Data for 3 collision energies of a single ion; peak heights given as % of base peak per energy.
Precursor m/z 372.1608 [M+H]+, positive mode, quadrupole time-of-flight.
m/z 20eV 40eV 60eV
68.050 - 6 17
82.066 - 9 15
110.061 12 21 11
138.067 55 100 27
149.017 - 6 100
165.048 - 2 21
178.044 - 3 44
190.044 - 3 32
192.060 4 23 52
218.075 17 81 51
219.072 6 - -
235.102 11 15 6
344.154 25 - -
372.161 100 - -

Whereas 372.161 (C17H22N7OS+) is the most intense fragment under gentle conditions, 149.017 (C7H5N2S+) prevails under harsh ones.
{"fragments": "235.102 C11H15N4S+, 218.075 C11H12N3S+, 192.060 C9H10N3S+, 190.044 C9H8N3S+, 178.044 C8H8N3S+, 149.017 C7H5N2S+, 138.067 C6H8N3O+, 110.061 C6H8NO+", "formula": "C17H21N7OS", "smiles": "Cc1cc2c(N3CCN(C(=O)CCc4cn(C)nn4)CC3)ncnc2s1"}
